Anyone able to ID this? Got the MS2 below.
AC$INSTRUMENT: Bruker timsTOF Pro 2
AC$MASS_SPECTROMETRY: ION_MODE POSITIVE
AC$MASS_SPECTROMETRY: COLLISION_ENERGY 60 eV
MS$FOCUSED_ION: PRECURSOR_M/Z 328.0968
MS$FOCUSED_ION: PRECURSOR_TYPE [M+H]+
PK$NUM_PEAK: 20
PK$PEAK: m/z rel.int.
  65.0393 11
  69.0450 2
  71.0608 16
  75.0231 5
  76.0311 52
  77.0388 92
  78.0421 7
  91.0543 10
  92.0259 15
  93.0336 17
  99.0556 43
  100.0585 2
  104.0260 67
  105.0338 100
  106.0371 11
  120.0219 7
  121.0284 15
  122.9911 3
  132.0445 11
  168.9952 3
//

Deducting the [M+H]+ adduct from the precursor gives 328.0968 - 1.0073 = 327.0895 Da.
formula_candidates=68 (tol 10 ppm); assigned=C13H17N3O5S; error=+1.9 ppm; rdbe=7
With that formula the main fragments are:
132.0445 C8H6NO+, loss of C5H12N2O4S
105.0338 C7H5O+, loss of C6H13N3O4S; benzoyl
99.0556 C4H7N2O+, loss of C9H11NO4S
77.0388 C6H5+, loss of C7H13N3O5S; phenyl
76.0311 C6H4+, loss of C7H14N3O5S
75.0231 C6H3+, loss of C7H15N3O5S
71.0608 C3H7N2+, loss of C10H11NO5S
Which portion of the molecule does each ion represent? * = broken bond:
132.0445 *c1cccc(C(=O)N(*)C)c1
105.0338 *C(=O)c1cccc(*)c1
99.0556 *N1CCNC(=O)C1
77.0388 *c1cccc(*)c1
Pretty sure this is N-methoxy-N-methyl-3-[(3-oxopiperazin-1-yl)sulfonyl]benzamide, C13H17N3O5S, SMILES CON(C)C(=O)c1cccc(S(=O)(=O)N2CCNC(=O)C2)c1.
